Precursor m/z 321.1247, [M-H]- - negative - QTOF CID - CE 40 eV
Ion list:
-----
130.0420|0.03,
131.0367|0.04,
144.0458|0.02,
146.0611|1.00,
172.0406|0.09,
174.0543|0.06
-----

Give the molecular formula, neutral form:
C19H18N2O3
What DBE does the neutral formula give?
12
Report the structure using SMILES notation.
O=C1NCC(C(=O)NC2c3ccccc3CC2O)c2ccccc21
Library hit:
N-[(1S,2S)-2-hydroxy-2,3-dihydro-1H-inden-1-yl]-1-oxo-1,2,3,4-tetrahydroisoquinoline-4-carboxamide
